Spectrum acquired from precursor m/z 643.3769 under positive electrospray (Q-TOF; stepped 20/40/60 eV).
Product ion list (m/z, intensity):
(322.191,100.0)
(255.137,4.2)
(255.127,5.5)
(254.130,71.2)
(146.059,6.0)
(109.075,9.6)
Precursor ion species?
[2M+H]+
Q: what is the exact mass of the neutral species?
321.1841
Determine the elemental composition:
C20H23N3O
Inferred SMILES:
O=C(Nc1cccc(NC2CCCC2)c1)C1CC1c1cccnc1
